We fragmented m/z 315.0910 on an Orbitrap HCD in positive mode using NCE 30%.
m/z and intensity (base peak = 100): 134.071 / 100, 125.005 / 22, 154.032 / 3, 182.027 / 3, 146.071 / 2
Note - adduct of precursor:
[M+H]+
MolecularFormula:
C15H14N4O2S
Key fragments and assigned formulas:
182.027 C8H8NO2S+; 154.032 C7H8NOS+; 134.071 C7H8N3+; 125.005 C6H5OS+
Groups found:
amide, benzene ring, thiophene, imidazole
What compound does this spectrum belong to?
N-(1H-1,3-BENZODIAZOL-2-YL)-2-[(3-METHYLTHIOPHEN-2-YL)FORMAMIDO]ACETAMIDE
SMILES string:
Cc1ccsc1C(=O)NCC(=O)Nc1nc2ccccc2[nH]1
